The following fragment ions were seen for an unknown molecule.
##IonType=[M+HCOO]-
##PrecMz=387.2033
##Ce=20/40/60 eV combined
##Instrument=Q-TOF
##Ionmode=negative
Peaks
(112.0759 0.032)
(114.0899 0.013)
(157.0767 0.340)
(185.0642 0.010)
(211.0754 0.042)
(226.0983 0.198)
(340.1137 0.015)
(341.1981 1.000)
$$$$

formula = C19H26N4O2
smiles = Cc1nccn1-c1ccc(C(C)NC(=O)N2CCC(CO)CC2)cc1
